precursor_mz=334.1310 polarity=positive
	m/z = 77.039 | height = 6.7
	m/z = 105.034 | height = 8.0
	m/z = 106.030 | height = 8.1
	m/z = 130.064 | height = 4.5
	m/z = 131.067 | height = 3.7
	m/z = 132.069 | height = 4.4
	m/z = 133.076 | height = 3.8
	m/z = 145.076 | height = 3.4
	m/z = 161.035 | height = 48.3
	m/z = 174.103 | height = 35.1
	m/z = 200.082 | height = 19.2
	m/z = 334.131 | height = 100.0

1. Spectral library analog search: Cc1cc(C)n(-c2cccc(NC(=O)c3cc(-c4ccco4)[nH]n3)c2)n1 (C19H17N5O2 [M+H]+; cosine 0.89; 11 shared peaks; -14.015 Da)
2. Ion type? [M+H]+
3. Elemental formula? C18H15N5O2
4. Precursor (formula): C18H16N5O2+
5. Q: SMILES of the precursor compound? c1ccoc1-c1cc(C(=O)Nc2cccc(-c3ccnn3C)c2)n[nH]1
6. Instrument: Bruker timsTOF Pro 2
7. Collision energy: stepped 20/40/60 eV
8. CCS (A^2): 187.7
